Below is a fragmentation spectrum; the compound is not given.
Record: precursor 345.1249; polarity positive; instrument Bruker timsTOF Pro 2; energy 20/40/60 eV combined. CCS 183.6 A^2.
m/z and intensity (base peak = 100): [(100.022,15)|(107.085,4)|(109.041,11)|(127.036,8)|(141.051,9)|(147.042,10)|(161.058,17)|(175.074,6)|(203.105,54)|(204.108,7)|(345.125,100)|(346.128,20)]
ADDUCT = [M+H]+
FORMULA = C16H19F3N2OS
NAME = 3-methyl-N-[3-(trifluoromethyl)adamantan-1-yl]-1,2-thiazole-4-carboxamide
SMILES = Cc1nscc1C(=O)NC12CC3CC(C1)CC(C(F)(F)F)(C3)C2
